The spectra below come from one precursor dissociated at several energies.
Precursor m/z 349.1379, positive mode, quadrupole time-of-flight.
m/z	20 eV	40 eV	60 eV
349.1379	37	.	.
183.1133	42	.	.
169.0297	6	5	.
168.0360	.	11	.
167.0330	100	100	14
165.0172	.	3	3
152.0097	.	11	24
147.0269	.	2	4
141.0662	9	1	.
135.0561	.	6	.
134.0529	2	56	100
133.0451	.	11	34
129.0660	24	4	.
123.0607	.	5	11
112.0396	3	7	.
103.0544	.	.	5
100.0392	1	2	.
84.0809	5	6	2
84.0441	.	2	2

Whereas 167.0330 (C9H8FS+) is the most intense fragment under gentle conditions, 134.0529 (C9H7F+) prevails under harsh ones.
Question: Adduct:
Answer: [M+H]+
Question: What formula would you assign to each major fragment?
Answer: 183.1133 C9H15N2O2+, 167.0330 C9H8FS+, 152.0097 C8H5FS+, 134.0529 C9H7F+, 133.0451 C9H6F+, 129.0660 C5H9N2O2+, 123.0607 C8H8F+
Question: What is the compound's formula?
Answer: C18H21FN2O2S
Question: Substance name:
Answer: 1-(cyclopropylmethyl)-N-(8-fluoro-3,4-dihydro-2H-1-benzothiopyran-4-yl)-5-oxopyrrolidine-3-carboxamide
Question: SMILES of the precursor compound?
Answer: O=C(NC1CCSc2c(F)cccc21)C1CC(=O)N(CC2CC2)C1
